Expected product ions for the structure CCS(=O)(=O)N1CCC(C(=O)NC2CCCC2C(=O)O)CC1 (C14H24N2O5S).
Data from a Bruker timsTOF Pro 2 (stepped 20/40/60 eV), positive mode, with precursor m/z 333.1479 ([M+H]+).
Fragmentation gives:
67.054; 12 | 82.065; 8 | 84.081; 41 | 95.050; 72 | 109.077; 6 | 112.077; 26 | 122.028; 17 | 130.087; 6 | 176.075; 36 | 203.086; 57 | 204.078; 17 | 315.138; 100 | 333.148; 16
Collision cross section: 172.5
